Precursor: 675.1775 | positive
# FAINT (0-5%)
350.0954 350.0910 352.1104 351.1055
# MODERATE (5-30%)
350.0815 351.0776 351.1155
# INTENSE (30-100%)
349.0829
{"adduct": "[2M+Na]+", "formula": "C14H18N2O5S", "fragments": "349.0829 C14H18N2NaO5S+", "instrument": "Bruker timsTOF Pro 2", "collision_energy": "20 eV", "ccs": "260.1"}
